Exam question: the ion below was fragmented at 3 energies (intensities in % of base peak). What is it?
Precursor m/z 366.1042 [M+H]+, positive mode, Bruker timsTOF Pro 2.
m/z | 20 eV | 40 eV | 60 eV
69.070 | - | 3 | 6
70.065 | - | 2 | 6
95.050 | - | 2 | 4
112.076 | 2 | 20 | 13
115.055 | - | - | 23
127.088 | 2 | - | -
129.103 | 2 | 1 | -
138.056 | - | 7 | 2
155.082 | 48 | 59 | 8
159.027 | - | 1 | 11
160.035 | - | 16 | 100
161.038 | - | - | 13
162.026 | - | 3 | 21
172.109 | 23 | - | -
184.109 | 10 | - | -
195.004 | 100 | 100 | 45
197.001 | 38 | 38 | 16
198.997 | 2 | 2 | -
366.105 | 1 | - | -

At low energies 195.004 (C10H8ClS+) dominates the spectrum; 160.035 (C10H8S+) does so at high energies.
- Fragment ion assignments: 195.004 C10H8ClS+, 172.109 C7H14N3O2+, 160.035 C10H8S+, 159.027 C10H7S+, 155.082 C7H11N2O2+, 112.076 C6H10NO+
- Candidate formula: C17H20ClN3O2S
- Structure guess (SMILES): Cc1c(CNC(=O)N2CCC(CC(N)=O)C2)sc2ccc(Cl)cc12
